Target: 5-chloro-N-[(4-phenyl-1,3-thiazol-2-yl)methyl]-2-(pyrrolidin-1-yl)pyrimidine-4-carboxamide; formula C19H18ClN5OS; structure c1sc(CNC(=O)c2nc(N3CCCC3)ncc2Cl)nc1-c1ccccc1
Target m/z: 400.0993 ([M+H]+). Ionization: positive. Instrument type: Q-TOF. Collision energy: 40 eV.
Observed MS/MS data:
- low abundance (below 5%): 147.027 186.061
- less abundant (5-30%): 182.048 [C8H9ClN3+] 184.055
- abundant (above 30% of base peak): 134.019 174.038 [C10H8NS+]
